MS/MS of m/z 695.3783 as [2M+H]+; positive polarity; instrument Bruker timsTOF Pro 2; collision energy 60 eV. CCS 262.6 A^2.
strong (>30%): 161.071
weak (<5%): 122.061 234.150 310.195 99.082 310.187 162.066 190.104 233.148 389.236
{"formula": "C18H25N3O4", "precursor_ion": "C36H51N6O8+", "fragments": "161.071 C9H9N2O+, 122.061 C7H8NO+", "rdbe": "8", "smiles": "c12cc(C(C)NC(=O)C(C)OCC3CCCCO3)ccc1[nH]c(=O)[nH]2"}
